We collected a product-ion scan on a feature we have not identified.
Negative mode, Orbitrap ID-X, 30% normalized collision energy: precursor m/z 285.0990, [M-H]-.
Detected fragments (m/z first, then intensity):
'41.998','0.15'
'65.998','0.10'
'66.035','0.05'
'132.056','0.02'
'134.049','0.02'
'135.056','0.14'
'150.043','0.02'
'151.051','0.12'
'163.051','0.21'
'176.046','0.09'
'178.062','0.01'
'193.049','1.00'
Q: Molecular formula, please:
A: C14H14N4O3
Q: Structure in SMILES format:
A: O=C(NOCc1cccnc1)c1cc(=O)[nH]c(C2CC2)n1
